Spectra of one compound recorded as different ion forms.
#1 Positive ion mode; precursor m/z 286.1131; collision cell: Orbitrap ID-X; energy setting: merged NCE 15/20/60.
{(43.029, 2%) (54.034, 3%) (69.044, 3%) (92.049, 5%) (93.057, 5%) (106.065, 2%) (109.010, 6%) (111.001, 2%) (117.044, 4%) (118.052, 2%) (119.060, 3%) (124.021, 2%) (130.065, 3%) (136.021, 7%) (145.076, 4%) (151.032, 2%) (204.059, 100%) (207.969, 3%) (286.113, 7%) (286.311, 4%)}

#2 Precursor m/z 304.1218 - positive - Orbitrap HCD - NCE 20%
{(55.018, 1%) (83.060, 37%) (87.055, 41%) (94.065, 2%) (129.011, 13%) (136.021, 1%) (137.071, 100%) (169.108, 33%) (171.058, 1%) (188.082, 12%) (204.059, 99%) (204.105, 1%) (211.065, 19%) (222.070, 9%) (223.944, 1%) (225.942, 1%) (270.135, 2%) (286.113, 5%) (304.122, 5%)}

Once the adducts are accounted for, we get 303.1164 from 286.1131 as [M+H-H2O]+; 303.1145 from 304.1218 as [M+H]+.
Q: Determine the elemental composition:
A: C14H17N5OS
Q: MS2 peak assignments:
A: from the [M+H]+ precursor, 204.059 C10H10N3S+; 169.108 C7H13N4O+; 137.071 C7H9N2O+; 87.055 C3H7N2O+; 83.060 C4H7N2+
Q: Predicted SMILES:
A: Cc1cnn(CCC(=O)NNC(=S)Nc2ccccc2)c1
